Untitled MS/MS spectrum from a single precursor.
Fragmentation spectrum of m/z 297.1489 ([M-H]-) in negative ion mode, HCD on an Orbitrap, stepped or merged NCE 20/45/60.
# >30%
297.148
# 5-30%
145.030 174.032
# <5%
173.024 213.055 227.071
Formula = C19H22O3
Smiles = CC(C)=CCCC(C)=CCc1c(O)ccc2ccc(=O)oc12
Name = 8-geranylumbelliferone
Main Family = Rutaceae
